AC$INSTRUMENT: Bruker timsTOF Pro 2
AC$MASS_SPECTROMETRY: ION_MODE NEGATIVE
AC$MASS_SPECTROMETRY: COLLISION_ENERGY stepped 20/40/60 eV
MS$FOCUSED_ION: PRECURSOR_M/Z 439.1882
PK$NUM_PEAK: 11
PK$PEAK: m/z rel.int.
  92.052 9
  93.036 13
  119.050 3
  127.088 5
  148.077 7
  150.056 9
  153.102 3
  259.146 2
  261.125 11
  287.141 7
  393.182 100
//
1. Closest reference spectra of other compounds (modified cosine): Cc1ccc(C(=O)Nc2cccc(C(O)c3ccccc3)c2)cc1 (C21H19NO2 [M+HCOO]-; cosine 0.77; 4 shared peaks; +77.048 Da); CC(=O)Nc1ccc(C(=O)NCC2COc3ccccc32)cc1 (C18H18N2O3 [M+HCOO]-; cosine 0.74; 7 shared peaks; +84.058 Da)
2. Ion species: [M+HCOO]-
3. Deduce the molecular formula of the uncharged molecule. C23H26N2O4
4. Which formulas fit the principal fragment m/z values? 393.182 C23H25N2O4-, 287.141 C16H19N2O3-, 261.125 C14H17N2O3-, 150.056 C8H8NO2-, 148.077 C9H10NO-, 127.088 C6H11N2O-, 93.036 C6H5O-, 92.052 C6H6N-
5. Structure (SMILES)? O=C(NC1COc2ccccc2C1)C1CCN(C(=O)COc2ccccc2)CC1
6. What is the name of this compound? N-(3,4-dihydro-2H-1-benzopyran-3-yl)-1-(2-phenoxyacetyl)piperidine-4-carboxamide
